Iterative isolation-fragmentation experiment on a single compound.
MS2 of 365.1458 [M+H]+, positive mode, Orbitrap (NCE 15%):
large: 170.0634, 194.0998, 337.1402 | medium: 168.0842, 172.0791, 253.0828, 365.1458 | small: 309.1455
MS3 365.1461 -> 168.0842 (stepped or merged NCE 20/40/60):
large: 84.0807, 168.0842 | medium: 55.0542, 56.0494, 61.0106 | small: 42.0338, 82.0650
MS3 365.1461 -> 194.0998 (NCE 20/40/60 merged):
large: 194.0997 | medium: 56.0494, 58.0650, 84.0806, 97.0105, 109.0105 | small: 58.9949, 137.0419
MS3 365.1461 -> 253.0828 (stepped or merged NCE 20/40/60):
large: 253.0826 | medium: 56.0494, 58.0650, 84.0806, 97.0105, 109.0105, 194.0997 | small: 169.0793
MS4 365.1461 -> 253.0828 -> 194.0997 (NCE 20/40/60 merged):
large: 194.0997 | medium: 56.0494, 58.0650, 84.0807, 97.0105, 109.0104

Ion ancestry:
C17H25N4OS2+ -(C8H11N3OS)-> C9H14NS+
C17H25N4OS2+ -(C6H9N3OS)-> C11H16NS+
Q: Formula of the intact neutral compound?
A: C17H24N4OS2
Q: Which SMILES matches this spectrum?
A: CCCc1nnsc1C(=O)NCCN1CCC(c2cccs2)CC1
